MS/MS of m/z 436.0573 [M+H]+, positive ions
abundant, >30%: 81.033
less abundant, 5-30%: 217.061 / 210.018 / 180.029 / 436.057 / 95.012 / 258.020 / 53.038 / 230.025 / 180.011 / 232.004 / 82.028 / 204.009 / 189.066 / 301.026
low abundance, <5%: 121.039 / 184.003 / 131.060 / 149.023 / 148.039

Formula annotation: C19H12F3N3O4S. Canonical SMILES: O=C(c1cc(-c2ccco2)on1)N1CC(Oc2nc3c(C(F)(F)F)cccc3s2)C1. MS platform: Orbitrap ID-X, MSn scans merged into one pseudo-MS2. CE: stepped or merged NCE 20/30/40/60.
